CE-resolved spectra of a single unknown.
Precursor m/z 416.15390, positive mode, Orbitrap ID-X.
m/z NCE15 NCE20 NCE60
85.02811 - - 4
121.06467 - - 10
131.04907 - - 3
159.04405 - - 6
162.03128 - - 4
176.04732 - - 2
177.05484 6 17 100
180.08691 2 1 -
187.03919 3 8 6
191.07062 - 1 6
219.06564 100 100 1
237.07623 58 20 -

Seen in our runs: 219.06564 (C12H11O4+) tops the low-energy scan, 177.05484 (C10H9O3+) tops the high-energy scan.
1. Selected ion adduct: [M+NH4]+
2. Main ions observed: 237.07623 C12H13O5+, 219.06564 C12H11O4+, 177.05484 C10H9O3+, 121.06467 C8H9O+
3. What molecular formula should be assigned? C18H22O10
4. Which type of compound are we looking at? Organooxygen compounds / Carbohydrates and carbohydrate conjugates
5. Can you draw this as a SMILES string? C(O)C1OC(Oc2c(CCC(=O)O)c(OC)cc3occc23)C(O)C(O)C1O
6. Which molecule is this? 5-Benzofuranpropanoic acid, 4-(beta-D-glucopyranosyloxy)-6-methoxy-
